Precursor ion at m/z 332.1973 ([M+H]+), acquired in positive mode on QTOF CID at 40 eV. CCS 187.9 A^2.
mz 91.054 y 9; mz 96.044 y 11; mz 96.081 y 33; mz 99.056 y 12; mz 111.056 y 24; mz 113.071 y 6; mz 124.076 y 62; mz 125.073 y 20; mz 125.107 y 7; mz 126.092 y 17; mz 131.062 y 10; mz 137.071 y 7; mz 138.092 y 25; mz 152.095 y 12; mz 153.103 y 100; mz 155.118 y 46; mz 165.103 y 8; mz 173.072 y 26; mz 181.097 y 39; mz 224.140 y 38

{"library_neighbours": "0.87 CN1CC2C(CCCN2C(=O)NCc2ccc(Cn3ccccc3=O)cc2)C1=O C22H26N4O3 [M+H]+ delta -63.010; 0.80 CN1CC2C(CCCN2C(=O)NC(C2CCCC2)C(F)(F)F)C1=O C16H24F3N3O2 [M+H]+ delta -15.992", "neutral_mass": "331.1896", "candidate_formulas": "C18H25N3O3 (+1.3 ppm), C16H27F2N3S (+2.0 ppm), C15H26FN3O4 (-2.1 ppm), C17H30ClNO3 (-4.2 ppm), C14H21N9O (+9.4 ppm); 24 CHNOPSFCl formulas within 10 ppm", "formula": "C18H25N3O3", "fragments": "224.140 C11H18N3O2+, 181.097 C9H13N2O2+, 155.118 C8H15N2O+, 153.103 C8H13N2O+, 124.076 C7H10NO+", "smiles": "Cc1cccc(OCCNC(=O)N2CCCC3C(=O)N(C)CC32)c1"}
